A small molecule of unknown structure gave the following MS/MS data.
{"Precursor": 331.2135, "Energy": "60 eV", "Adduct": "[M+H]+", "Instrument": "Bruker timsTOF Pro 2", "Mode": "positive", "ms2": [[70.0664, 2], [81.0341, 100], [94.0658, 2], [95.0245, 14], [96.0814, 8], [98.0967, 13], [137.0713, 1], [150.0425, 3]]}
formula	C18H26N4O2
smiles	CCCn1nccc1C(=O)N(Cc1ccco1)C1CCN(C)CC1
